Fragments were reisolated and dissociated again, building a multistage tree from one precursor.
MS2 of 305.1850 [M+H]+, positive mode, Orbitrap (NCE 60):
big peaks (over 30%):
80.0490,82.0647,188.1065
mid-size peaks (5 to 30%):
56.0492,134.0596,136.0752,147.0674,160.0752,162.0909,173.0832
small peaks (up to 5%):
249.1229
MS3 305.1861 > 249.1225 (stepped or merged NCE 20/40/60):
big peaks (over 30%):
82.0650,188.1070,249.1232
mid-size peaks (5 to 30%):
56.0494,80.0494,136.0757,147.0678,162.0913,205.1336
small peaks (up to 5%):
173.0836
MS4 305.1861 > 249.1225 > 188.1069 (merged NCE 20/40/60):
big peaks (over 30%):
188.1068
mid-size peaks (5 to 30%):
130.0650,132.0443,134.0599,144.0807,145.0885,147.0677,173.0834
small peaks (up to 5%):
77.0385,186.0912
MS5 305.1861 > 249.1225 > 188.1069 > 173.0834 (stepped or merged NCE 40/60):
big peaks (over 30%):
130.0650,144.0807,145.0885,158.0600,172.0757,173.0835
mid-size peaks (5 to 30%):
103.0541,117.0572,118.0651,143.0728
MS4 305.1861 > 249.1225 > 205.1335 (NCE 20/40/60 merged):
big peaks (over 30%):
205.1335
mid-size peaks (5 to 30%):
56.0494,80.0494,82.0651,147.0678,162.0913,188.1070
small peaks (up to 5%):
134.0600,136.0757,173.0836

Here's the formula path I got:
C17H25N2O3+ -(C4H8)-> C13H17N2O3+ -(CH3NO2)-> C12H14NO+ -(CH3)-> C11H11NO+
C17H25N2O3+ -(C4H8)-> C13H17N2O3+ -(CO2)-> C12H17N2O+
What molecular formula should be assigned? C17H24N2O3
Assigned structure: COc1cccc(N2CC3CC2CN3C(=O)OC(C)(C)C)c1
